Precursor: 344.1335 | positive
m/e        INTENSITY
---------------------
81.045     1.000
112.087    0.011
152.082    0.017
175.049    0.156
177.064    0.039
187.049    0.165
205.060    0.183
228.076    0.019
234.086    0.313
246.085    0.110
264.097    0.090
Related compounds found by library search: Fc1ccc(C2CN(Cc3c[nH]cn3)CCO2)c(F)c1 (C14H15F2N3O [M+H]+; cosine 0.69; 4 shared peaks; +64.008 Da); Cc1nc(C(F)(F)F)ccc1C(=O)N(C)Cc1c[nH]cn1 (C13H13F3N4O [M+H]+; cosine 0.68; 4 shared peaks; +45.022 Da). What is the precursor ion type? [M+H]+. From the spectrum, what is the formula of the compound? C14H16F3N5O2. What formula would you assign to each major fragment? 234.086 C9H11F3N3O+, 205.060 C8H8F3N2O+, 187.049 C8H6F3N2+, 175.049 C7H6F3N2+, 81.045 C4H5N2+. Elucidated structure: CN(Cc1c[nH]cn1)C(=O)Cn1nc(C(F)(F)F)c2c1CCOC2. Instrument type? Bruker timsTOF Pro 2. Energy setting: 40 eV. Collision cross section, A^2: 171.0.
